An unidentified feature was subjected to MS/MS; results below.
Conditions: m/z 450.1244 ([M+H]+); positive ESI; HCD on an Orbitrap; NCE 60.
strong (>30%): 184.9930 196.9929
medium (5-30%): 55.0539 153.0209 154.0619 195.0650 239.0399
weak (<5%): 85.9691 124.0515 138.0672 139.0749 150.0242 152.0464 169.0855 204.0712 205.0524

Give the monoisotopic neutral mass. 449.1176. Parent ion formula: C21H25ClN3O4S+. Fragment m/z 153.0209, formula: C7H6ClN2+. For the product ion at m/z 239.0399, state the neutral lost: C10H13NO4. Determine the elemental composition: C21H24ClN3O4S. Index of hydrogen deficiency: 11. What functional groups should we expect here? amide, methoxy, aniline nitrogen, benzene ring, pyrrolidine, aryl chloride. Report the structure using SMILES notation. COc1cc(C(=O)NC(=S)Nc2cccc(Cl)c2N2CCCC2)cc(OC)c1OC.
